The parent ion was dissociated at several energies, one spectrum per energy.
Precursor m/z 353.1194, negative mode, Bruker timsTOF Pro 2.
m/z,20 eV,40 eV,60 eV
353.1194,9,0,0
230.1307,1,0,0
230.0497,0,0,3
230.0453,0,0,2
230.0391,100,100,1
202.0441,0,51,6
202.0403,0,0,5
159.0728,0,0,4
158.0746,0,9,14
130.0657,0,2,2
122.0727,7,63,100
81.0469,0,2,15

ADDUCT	[M-H]-
FRAGMENTS	230.0391 C11H8N3OS-; 202.0441 C10H8N3S-
FORMULA	C17H18N6OS
SMILES	Cc1cccc(-c2nnc(Sc3cc(C)nc(C)n3)n2CC(N)=O)c1
